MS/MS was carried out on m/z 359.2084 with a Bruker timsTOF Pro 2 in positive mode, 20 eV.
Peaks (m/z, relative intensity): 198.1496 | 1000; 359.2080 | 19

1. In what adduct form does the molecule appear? [M+H]+
2. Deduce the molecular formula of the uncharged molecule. C19H26N4O3
3. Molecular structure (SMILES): c1(-c2cc(C)ccn2)noc(CN2CC3(CCOCC3)CCC2CO)n1
